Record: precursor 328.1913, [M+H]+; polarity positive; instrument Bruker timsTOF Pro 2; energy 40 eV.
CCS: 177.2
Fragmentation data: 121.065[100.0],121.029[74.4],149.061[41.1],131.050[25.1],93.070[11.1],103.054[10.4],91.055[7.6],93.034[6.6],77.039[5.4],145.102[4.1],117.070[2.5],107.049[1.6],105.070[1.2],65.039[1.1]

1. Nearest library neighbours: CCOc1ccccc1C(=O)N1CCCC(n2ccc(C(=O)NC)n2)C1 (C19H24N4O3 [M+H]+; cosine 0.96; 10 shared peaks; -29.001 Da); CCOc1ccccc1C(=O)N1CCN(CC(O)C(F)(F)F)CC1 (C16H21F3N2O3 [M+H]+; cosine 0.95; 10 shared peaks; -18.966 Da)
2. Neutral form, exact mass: 327.1834
3. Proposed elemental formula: C20H25NO3
4. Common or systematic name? N-(2-benzyl-3-hydroxy-2-methylpropyl)-2-ethoxybenzamide
5. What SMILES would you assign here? CCOc1ccccc1C(=O)NCC(C)(CO)Cc1ccccc1
